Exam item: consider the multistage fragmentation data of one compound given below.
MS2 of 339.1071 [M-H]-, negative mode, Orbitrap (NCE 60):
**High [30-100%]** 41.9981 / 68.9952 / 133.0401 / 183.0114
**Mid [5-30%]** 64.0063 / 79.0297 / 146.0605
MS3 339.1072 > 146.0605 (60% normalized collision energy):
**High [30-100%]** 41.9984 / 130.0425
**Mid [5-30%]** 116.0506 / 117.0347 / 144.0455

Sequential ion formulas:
C15H14F3N4O2- -(C6H6F3N3O)-> C9H8NO-
Q: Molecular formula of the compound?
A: C15H15F3N4O2
Q: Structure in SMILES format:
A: O=C(Nc1cnn(CC(F)(F)F)c1)NC1c2ccccc2CC1O
